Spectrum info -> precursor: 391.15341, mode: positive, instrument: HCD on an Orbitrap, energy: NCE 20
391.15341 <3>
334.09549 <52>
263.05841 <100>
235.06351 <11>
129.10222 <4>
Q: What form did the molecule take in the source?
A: [M+H]+
Q: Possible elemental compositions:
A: C11H23N10O2PS (-0.6 ppm), C19H23ClN4O3 (+0.7 ppm), C9H20F6N6O4 (+2.8 ppm), C25H26S2 (-3.7 ppm); 68 CHNOPSFCl formulas within 5 ppm
Q: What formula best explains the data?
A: C19H23ClN4O3
Q: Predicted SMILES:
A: CN(CC(=O)NC1CC1)C(=O)C1CCN(c2noc3ccc(Cl)cc23)CC1
